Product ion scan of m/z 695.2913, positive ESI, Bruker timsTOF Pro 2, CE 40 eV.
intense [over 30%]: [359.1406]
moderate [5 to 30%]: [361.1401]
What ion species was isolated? [2M+Na]+. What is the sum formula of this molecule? C17H24N2O3S. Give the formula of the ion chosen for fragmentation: C34H48N4NaO6S2+.
